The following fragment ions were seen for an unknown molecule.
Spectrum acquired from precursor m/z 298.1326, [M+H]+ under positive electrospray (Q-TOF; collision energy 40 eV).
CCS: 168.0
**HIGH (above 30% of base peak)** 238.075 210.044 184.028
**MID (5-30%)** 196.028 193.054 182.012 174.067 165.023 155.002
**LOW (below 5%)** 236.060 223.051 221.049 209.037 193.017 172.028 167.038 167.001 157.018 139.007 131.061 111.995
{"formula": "C14H20ClN3O2", "smiles": "CCCOC1CCCN(c2ncc(C(N)=O)cc2Cl)C1"}
